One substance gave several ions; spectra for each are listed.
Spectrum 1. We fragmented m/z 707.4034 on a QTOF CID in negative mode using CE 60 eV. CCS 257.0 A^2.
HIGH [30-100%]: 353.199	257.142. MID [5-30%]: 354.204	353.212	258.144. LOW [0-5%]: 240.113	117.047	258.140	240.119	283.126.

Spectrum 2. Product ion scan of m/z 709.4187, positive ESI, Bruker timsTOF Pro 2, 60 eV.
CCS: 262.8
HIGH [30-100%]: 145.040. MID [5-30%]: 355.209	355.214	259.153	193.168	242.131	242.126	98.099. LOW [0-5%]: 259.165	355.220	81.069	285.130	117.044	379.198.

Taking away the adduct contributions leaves 354.2053 from 707.4034 as [2M-H]-, 354.2057 from 709.4187 as [2M+H]+.
{"formula": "C20H26N4O2", "fragments": "from the [2M+H]+ precursor, 355.214 C20H27N4O2+, 259.153 C14H19N4O+, 242.131 C14H16N3O+, 145.040 C8H5N2O+, 81.069 C6H9+", "smiles": "CC1(CC(=O)NC2CCCCC2NC(=O)c2cnc3cc[nH]c3c2)CC1"}
